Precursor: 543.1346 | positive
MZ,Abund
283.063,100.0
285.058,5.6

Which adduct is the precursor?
[2M+Na]+
Which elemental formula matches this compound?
C12H12N4OS
What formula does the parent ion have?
C24H24N8NaO2S2+
What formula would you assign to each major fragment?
283.063 C12H12N4NaOS+
Which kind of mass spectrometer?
Bruker timsTOF Pro 2
CE:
stepped 20/40/60 eV
CCS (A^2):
233.6
